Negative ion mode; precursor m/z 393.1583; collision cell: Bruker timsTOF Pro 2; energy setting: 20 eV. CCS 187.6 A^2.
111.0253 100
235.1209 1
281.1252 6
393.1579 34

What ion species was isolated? [M+HCOO]-
Exact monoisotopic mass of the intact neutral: 348.1598
Formulas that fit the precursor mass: C17H21FN4O3 (+0.9 ppm), C9H26ClFN8OS (-6.3 ppm), C18H30Cl2O2 (-6.3 ppm); 57 CHNOPSFCl formulas within 10 ppm
Which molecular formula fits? C17H21FN4O3
Which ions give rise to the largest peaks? 111.0253 C6H4FO-
Top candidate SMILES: O=C(CCOc1ccccc1F)N1CCCC(O)(Cn2ccnn2)C1
What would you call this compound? 3-(2-fluorophenoxy)-1-{3-hydroxy-3-[(1H-1,2,3-triazol-1-yl)methyl]piperidin-1-yl}propan-1-one
